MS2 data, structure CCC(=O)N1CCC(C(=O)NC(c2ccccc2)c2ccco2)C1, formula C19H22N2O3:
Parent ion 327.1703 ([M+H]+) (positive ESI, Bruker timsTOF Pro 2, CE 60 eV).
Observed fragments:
strong (>30%)	127.0557 [C10H7+]; 128.0619 [C10H8+]; 129.0708 [C10H9+]
medium (5-30%)	115.0558; 126.0475; 157.0645 [C11H9O+]
Ion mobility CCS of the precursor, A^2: 247.1
